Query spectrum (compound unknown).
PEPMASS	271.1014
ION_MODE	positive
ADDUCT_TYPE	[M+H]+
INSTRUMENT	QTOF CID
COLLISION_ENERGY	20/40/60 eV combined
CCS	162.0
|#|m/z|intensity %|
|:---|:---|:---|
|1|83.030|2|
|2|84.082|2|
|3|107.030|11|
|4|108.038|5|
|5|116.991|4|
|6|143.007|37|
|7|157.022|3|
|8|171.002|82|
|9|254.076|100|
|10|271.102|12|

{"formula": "C13H16ClFN2O", "smiles": "C1CCN(C(=O)c2cc(C)c(F)cc2Cl)C1CN", "name": "1-[1-(2-chloro-4-fluoro-5-methylbenzoyl)pyrrolidin-2-yl]methanamine"}
